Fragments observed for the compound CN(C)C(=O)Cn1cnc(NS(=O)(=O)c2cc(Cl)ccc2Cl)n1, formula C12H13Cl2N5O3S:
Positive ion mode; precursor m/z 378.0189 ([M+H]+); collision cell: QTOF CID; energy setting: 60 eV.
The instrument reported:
TALL (over 30%) | 144.9607 [C6H3Cl2+] 97.0516 [C3H5N4+] 86.0603 [C4H8NO+]
MEDIUM (5 to 30%) | 172.9662 169.0957 158.9769 98.0597 85.0517 [C2H5N4+] 72.0447 [C3H6NO+] 70.0400 [C2H4N3+]
SHORT (up to 5%) | 205.0259 108.9829 [C6H2Cl+] 101.0722 70.0656 [C4H8N+]
CCS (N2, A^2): 183.4
